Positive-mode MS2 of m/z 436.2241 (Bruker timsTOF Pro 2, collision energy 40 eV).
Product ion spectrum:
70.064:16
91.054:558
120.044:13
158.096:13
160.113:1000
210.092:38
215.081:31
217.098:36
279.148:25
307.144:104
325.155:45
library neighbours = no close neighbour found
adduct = [M+H]+
neutral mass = 435.2158
candidate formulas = C25H29N3O4 (+2.3 ppm), C20H35F2N3OS2 (-4.9 ppm), C30H29NO2 (-6.9 ppm); 119 CHNOPSFCl formulas within 10 ppm
formula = C25H29N3O4
diagnostic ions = 91.054 = benzyl/tropylium
groups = carboxylic acid; amide; tertiary amine; benzene ring; piperidine; pyrrolidine
smiles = C1CC(C(=O)Nc2cccc(C(=O)N3CCCCC3C(=O)O)c2)N(Cc2ccccc2)C1
